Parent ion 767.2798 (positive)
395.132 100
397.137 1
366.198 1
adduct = [2M+Na]+
neutral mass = 372.1449
formula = C21H19F3N2O
instrument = Bruker timsTOF Pro 2
collision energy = 60 eV
ccs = 255.9
